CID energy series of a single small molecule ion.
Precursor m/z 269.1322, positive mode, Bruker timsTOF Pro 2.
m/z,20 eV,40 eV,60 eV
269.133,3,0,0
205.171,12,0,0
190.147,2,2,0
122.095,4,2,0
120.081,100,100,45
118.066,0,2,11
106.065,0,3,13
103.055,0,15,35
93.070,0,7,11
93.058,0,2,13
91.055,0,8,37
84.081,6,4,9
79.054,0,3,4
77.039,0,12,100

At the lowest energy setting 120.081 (C8H10N+) is the base peak; at the highest, 77.039 (C6H5+) is.
- Which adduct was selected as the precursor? [M+H]+
- Main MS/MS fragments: 120.081 C8H10N+; 118.066 C8H8N+; 106.065 C7H8N+; 103.055 C8H7+; 93.070 C7H9+; 91.055 C7H7+; 77.039 C6H5+
- Write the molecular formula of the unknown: C13H20N2O2S
- Annotated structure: Cc1cccc(NS(=O)(=O)N2CCCCC2)c1C
